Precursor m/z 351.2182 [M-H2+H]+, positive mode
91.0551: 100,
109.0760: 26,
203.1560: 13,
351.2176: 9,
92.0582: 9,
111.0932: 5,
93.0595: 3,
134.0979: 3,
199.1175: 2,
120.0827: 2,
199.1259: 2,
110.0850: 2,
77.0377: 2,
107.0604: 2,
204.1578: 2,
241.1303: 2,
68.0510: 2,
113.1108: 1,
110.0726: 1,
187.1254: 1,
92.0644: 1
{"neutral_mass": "352.2263", "formula": "C21H28N4O", "precursor_ion": "C21H27N4O+", "fragments": "203.1560 C13H19N2+; 109.0760 C6H9N2+; 91.0551 C7H7+", "smiles": "Cc1n[nH]c(C)c1CCC(=O)N1CC2CN(Cc3ccccc3)CC2C1", "instrument": "Bruker timsTOF Pro 2", "collision_energy": "stepped 20/40/60 eV", "ccs": "180.8"}
